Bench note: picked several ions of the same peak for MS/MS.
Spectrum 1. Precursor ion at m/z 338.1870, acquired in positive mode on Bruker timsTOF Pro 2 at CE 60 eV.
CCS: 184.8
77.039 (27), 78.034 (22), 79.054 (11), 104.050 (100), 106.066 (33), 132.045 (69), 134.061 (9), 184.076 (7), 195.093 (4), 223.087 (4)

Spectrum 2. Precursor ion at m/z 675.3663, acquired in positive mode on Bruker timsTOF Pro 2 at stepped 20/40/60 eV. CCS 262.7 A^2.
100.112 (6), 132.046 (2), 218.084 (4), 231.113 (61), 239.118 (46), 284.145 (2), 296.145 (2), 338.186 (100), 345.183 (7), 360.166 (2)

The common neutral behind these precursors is 337.1797 from 338.1870 as [M+H]+; 337.1795 from 675.3663 as [2M+H]+.
From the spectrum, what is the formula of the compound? C20H23N3O2. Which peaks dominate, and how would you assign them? from the [M+H]+ precursor, 132.045 C8H6NO+; 106.066 C7H8N+; 104.050 C7H6N+; 78.034 C5H4N+; 77.039 C6H5+. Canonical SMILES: CN(C(=O)c1cccc(NCC(=O)NCC2CC2)c1)c1ccccc1.
